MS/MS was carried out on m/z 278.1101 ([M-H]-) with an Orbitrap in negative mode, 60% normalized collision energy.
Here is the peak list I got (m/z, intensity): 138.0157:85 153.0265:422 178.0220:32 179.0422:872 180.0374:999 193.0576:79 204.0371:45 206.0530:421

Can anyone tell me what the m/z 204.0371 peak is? C10H4F2N3-. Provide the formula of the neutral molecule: C14H15F2N3O. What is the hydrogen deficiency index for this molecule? 8. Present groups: alcohol; benzene ring; aryl fluoride. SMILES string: OC1CCC(Nc2cnc3cc(F)c(F)cc3n2)CC1.
